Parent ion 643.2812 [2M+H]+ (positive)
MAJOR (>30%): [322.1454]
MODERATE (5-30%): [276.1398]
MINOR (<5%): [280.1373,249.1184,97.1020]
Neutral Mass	321.1376
Formula	C17H20FNO4
Fragments	322.1454 C17H21FNO4+, 276.1398 C16H19FNO2+, 97.1020 C7H13+
Smiles	CC(Oc1ccc(NC(=O)CC2=CCCCC2)cc1F)C(=O)O
Instrument	Bruker timsTOF Pro 2
Collision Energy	40 eV
Ccs	255.5
